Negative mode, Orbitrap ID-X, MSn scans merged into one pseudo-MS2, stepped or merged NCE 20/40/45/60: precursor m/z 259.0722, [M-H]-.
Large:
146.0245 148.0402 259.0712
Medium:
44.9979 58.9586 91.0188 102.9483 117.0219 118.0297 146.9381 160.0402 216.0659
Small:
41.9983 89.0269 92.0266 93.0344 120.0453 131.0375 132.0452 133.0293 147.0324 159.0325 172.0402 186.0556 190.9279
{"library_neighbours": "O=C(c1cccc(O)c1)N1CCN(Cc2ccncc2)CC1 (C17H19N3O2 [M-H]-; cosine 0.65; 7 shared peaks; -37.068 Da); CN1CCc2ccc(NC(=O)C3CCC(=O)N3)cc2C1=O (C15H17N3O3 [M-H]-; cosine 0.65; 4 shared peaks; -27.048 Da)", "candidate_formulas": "C13H12N2O4 (-0.9 ppm), C10H16ClF3O2 (+1.5 ppm), C7H13N6O3P (+3.1 ppm), C6H18ClN4O3P (-4.0 ppm), C8H15F3N2O2S (-4.4 ppm); 12 CHNOPSFCl formulas within 5 ppm", "formula": "C13H12N2O4", "fragments": "216.0659 C12H10NO3-, 160.0402 C9H6NO2-, 148.0402 C8H6NO2-, 146.0245 C8H4NO2-, 117.0219 C7H3NO-", "smiles": "O=C1CCC(N2Cc3cc(O)ccc3C2=O)C(=O)N1"}
